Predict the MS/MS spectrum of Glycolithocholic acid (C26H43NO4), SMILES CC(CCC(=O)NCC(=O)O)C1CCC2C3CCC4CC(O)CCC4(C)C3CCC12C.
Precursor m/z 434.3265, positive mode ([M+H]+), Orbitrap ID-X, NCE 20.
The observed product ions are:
strong (>30%): 416.3157 341.2834
medium (5-30%): 76.0388 323.2732
weak (<5%): 252.1599 226.1434 158.0809 266.1743 280.1910
